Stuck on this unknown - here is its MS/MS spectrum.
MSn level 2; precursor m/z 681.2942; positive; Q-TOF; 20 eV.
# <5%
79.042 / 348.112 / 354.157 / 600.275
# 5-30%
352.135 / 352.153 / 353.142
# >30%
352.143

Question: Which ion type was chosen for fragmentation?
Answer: [2M+Na]+
Question: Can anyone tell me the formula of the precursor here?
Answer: C42H38N6NaO2+
Question: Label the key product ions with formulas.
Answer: 352.143 C21H19N3NaO+
Question: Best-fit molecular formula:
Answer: C21H19N3O
Question: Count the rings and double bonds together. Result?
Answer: 14
Question: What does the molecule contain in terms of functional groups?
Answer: amide; nitrile; benzene ring; indole; piperidine
Question: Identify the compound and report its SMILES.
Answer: N#Cc1cccc(C(=O)N2CCC(c3cc4ccccc4[nH]3)CC2)c1
Question: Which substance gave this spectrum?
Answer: 3-[4-(1H-indol-2-yl)piperidine-1-carbonyl]benzonitrile
